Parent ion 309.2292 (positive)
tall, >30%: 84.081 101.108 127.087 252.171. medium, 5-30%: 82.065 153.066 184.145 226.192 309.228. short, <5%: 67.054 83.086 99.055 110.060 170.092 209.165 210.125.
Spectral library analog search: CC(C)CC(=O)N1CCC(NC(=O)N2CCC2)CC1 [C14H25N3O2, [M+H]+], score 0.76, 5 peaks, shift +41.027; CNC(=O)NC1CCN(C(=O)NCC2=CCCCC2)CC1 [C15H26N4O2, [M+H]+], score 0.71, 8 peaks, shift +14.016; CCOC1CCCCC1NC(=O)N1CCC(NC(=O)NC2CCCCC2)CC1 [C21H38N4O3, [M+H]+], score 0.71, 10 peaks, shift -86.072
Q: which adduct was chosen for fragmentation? [M+H]+
Exact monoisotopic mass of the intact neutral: 308.2212
Deduce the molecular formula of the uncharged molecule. C16H28N4O2
Annotation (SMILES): C=CCNC(=O)NC1CCN(C(=O)NC2CCCCC2)CC1
Instrument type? Bruker timsTOF Pro 2
CE: stepped 20/40/60 eV
CCS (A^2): 179.0
